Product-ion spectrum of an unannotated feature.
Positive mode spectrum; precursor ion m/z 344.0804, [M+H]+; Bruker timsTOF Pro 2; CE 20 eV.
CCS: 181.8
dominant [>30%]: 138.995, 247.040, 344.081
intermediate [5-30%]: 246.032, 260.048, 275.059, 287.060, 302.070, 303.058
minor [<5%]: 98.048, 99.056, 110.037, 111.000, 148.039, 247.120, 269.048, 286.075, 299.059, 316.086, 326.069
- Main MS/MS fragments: 302.070 C15H13ClN3O2+, 246.032 C13H9ClNO2+, 138.995 C7H4ClO+
- Name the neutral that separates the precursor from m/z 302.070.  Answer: C2H2O
- Formula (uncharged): C17H14ClN3O3
- Total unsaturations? 12
- Please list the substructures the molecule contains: amide, benzene ring, aryl chloride
- SMILES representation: Cc1noc(COc2ccc(NC(=O)c3ccccc3Cl)cc2)n1
